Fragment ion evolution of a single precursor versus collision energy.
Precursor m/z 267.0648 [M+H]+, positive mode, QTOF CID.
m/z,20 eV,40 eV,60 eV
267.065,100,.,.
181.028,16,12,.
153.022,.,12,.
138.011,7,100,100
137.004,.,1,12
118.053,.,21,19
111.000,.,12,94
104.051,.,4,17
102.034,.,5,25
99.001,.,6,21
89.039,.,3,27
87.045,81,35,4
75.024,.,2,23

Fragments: 181.028 C7H6ClN4+, 111.000 C6H4Cl+, 87.045 C4H7O2+, 75.024 C6H3+
Formula: C11H11ClN4O2
Smiles: C(=O)(CCn1nnc(-c2ccc(Cl)cc2)n1)OC
Name: methyl 3-[5-(4-chlorophenyl)-2H-1,2,3,4-tetrazol-2-yl]propanoate
